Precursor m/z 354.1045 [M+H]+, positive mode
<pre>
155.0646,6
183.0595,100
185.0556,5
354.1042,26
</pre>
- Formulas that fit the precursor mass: C10H15F3N7O2P (-1.3 ppm), C16H20ClN3O2S (+2.1 ppm), C14H13F6N3O (+2.7 ppm), C10H21F2NO8S (+4.6 ppm), C9H14F3N9OS (-6.2 ppm); 97 CHNOPSFCl formulas within 10 ppm
- Which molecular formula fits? C16H20ClN3O2S
- Peak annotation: 183.0595 C8H11N2OS+, 155.0646 C7H11N2S+
- What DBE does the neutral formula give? 8
- Proposed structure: CCn1ccnc1SC(C)C(=O)Nc1cc(C)c(Cl)cc1OC
- Instrument: Bruker timsTOF Pro 2
- Energy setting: 20 eV
- Collision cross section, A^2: 188.3
